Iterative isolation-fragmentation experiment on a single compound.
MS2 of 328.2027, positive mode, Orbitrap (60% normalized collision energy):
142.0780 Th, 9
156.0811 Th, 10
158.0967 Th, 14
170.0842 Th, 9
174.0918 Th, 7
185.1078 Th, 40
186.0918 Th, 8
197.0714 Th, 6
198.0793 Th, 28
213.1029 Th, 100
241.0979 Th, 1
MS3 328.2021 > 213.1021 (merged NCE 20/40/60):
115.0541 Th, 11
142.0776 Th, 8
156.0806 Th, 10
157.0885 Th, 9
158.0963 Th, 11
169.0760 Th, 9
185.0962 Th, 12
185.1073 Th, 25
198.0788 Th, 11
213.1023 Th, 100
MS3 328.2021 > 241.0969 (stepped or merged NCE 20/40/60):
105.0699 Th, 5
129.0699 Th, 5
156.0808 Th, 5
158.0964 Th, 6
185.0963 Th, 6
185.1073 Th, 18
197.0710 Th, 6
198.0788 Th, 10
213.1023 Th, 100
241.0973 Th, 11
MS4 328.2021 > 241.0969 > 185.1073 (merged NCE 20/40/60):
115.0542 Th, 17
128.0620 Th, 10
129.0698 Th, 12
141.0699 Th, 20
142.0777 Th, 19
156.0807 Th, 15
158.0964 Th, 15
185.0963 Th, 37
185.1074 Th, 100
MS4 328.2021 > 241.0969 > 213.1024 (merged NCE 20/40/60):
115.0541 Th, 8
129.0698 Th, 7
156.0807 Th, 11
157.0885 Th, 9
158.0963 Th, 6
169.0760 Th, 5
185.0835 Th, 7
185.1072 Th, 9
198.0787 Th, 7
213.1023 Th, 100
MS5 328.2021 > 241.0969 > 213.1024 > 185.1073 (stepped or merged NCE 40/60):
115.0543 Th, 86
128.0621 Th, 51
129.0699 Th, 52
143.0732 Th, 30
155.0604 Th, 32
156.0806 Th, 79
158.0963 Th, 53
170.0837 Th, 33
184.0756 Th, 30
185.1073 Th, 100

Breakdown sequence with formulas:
C19H26N3O2+ -(C6H13NO)-> C13H13N2O+
C19H26N3O2+ -(C5H13N)-> C14H13N2O2+ -(C2O2)-> C12H13N2+
C19H26N3O2+ -(C5H13N)-> C14H13N2O2+ -(CO)-> C13H13N2O+ -(CO)-> C12H13N2+
Q: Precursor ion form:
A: [M+H]+
Q: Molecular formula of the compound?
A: C19H25N3O2
Q: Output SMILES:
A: Cc1ccc(-c2ccc(=O)n(CC(=O)NCCC(C)C)n2)cc1C
